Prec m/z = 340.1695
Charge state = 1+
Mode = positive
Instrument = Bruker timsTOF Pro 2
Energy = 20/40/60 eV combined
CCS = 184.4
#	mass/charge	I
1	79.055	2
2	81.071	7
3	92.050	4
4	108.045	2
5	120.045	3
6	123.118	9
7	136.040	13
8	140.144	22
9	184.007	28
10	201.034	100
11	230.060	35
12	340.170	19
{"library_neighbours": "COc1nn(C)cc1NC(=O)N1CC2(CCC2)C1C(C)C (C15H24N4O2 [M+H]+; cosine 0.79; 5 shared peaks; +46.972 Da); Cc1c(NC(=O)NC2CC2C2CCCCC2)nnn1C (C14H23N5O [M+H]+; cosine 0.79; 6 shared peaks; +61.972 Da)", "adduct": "[M+H]+", "neutral_mass": "339.1617", "formula": "C16H25N3O3S", "fragments": "184.007 C7H6NO3S+, 140.144 C9H18N+, 123.118 C9H15+, 120.045 C7H6NO+, 92.050 C6H6N+, 81.071 C6H9+", "smiles": "c1(C)[nH]c(C(=O)N2CC3(CCC3)C2C(C)C)c(C)c1S(N)(=O)=O"}
